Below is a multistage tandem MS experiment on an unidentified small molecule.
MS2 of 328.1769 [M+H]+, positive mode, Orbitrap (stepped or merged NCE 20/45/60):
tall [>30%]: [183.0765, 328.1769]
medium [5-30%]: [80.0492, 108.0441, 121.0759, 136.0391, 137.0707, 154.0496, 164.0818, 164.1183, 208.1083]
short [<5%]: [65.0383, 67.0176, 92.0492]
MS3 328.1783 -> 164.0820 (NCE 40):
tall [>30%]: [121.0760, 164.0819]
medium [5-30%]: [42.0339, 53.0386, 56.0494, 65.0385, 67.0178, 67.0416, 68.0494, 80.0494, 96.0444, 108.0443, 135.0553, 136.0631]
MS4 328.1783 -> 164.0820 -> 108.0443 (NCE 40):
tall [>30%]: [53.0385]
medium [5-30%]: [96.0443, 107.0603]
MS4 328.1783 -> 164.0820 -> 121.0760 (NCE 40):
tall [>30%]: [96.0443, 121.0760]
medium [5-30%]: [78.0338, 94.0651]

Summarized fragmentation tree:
C17H22N5O2+ -(C9H12N2O)-> C8H10N3O+ -(C2H4N2)-> C6H6NO+
C17H22N5O2+ -(C9H12N2O)-> C8H10N3O+ -(CHNO)-> C7H9N2+
What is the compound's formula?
C17H21N5O2
Structural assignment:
Cc1nn(C)c(=O)c(C(=O)N2CCN(c3ccccn3)CC2)c1C
